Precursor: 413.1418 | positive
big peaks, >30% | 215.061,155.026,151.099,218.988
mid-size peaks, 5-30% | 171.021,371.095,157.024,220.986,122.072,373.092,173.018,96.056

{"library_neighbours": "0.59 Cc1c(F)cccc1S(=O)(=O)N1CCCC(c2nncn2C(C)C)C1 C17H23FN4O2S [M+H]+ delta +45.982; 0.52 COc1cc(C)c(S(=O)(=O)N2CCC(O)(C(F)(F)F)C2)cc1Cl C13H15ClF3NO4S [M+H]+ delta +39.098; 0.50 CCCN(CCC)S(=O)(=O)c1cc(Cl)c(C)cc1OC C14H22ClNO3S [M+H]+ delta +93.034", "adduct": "[M+H]+", "candidate_formulas": "C18H25ClN4O3S (+2.3 ppm), C15H25FN2O8S (+7.2 ppm), C17H22F2N6S2 (+7.2 ppm), C19H28Cl2F2O3 (-9.3 ppm); 194 CHNOPSFCl formulas within 10 ppm", "formula": "C18H25ClN4O3S", "fragments": "371.095 C15H20ClN4O3S+, 218.988 C8H8ClO3S+, 155.026 C8H8ClO+, 151.099 C7H11N4+, 122.072 C6H8N3+", "smiles": "COc1cc(C)c(S(=O)(=O)N2CCCC(c3nncn3C(C)C)C2)cc1Cl", "name": "1-(5-chloro-4-methoxy-2-methylbenzenesulfonyl)-3-[4-(propan-2-yl)-4H-1,2,4-triazol-3-yl]piperidine", "instrument": "Bruker timsTOF Pro 2", "collision_energy": "40 eV", "ccs": "197.8"}
